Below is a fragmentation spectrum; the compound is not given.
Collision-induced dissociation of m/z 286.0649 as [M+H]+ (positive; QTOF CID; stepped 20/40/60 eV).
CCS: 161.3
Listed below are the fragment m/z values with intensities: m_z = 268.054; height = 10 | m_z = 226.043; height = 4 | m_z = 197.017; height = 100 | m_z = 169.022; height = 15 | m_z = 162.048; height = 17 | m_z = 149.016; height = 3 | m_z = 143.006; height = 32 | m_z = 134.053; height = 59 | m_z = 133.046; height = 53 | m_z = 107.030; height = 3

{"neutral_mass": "285.0568", "precursor_ion": "C13H14ClFNO3+", "formula": "C13H13ClFNO3", "rdbe": "7", "groups": "carboxylic acid; amide; benzene ring; aryl fluoride; aryl chloride", "smiles": "O=C(O)CCNC(=O)C1CC1c1c(F)cccc1Cl"}
